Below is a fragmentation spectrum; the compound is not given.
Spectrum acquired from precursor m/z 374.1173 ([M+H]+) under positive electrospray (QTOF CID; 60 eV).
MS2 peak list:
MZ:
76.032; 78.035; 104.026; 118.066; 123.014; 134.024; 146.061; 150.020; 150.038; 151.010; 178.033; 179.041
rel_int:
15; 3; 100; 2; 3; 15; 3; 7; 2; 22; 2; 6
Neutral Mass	373.1096
Fragments	179.041 C9H9NOS+, 151.010 C7H5NOS+, 150.020 C7H4NO3+, 134.024 C7H4NO2+, 76.032 C6H4+
Formula	C18H19N3O4S
Rdbe	11
Groups	amide; nitro; benzene ring; thiophene
Smiles	CCNC(=O)c1c(NC(=O)c2ccccc2[N+](=O)[O-])sc2c1CCCC2
